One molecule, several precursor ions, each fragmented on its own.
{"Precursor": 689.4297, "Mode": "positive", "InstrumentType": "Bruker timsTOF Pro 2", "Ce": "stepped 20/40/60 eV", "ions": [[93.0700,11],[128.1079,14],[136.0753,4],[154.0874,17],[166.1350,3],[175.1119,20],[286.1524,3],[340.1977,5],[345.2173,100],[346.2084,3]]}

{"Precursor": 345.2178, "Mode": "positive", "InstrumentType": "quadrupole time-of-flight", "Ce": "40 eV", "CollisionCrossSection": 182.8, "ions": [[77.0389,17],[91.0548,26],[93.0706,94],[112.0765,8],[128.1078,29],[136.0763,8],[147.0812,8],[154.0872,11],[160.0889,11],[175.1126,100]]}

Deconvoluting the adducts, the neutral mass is 344.2112 from 689.4297 as [2M+H]+; 344.2105 from 345.2178 as [M+H]+.
{"formula": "C20H28N2O3", "fragments": "from the [M+H]+ precursor, 175.1126 C12H15O+, 128.1078 C7H14NO+, 93.0706 C7H9+, 91.0548 C7H7+, 77.0389 C6H5+", "smiles": "COc1ccc2c(c1)CCCC2CNC(=O)N1C2CCC1CC(O)C2", "name": "3-hydroxy-N-[(6-methoxy-1,2,3,4-tetrahydronaphthalen-1-yl)methyl]-8-azabicyclo[3.2.1]octane-8-carboxamide"}
